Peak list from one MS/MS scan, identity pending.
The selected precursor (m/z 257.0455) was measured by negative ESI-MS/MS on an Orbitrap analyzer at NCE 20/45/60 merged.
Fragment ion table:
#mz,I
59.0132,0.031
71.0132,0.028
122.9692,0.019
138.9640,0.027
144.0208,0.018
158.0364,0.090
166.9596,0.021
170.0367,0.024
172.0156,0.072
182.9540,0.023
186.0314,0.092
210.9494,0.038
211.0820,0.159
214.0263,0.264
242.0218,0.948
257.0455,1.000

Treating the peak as [M-H]- leaves a neutral of 257.0455 + 1.0073 = 258.0528 Da.
Neutral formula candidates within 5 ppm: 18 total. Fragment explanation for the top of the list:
C14H10O5 -0.2 ppm, 85%
C12H12F2O2S +0.7 ppm, 85%
C7H10N6O3S -2.8 ppm, 75%
C7H16ClN2O4P -3.3 ppm, 74%
C9H13F3O3S -3.8 ppm, 77%
Candidate C14H10O5 preferred (-0.2 ppm, RDBE 10); candidates such as C12H12F2O2S achieve the same coverage only with more heteroatom kinds.
Fragment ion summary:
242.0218 C13H6O5-, loss of a methyl radical (CH3)
214.0263 C12H6O4-, loss of C2H3O
Output: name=Gentisin; formula=C14H10O5; smiles=COc1cc(O)c2c(=O)c3cc(O)ccc3oc2c1
Chemical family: Organoheterocyclic compounds > Benzopyrans
Which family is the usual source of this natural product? Gentianaceae
